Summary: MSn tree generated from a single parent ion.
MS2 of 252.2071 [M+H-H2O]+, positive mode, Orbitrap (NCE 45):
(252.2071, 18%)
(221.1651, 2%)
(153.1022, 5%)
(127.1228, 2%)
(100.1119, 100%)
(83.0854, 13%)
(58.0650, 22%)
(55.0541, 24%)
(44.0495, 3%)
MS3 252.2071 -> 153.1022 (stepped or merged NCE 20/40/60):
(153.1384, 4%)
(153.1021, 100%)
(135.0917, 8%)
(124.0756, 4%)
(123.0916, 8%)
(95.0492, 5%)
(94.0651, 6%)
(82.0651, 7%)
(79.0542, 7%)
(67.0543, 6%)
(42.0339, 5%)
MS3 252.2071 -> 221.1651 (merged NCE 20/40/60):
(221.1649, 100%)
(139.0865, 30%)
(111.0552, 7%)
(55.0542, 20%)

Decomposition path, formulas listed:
C14H26N3O+ -(C6H13N)-> C8H13N2O+
C14H26N3O+ -(CH5N)-> C13H21N2O+
{"formula": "C14H27N3O2", "smiles": "CCC(N)(CC)CNC(=O)C12CNCC1CCOC2"}
